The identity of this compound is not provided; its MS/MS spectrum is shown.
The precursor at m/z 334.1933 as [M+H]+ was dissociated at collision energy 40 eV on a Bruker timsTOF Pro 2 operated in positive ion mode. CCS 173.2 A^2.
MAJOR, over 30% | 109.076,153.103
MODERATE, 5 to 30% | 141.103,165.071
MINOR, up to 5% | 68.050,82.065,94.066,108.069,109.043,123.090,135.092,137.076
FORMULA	C18H24FN3O2
SMILES	Cc1nn(CCO)c(C)c1CNC1CCCOc2ccc(F)cc21
